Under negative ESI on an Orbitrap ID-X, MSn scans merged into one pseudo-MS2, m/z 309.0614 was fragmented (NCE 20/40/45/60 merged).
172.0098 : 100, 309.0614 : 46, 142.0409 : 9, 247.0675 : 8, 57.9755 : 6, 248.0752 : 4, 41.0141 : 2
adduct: [M-H]-
neutral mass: 310.0688
candidate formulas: C16H11FN4S (-0.5 ppm), C14H13F2N2O2P (+1.3 ppm), C13H17F3OS2 (+4.5 ppm); 34 CHNOPSFCl formulas within 5 ppm
formula: C16H11FN4S
rdbe: 13
groups: thioether, benzene ring, indole, aryl fluoride
smiles: Fc1ccc(CSc2nnc3c(n2)[nH]c2ccccc23)cc1
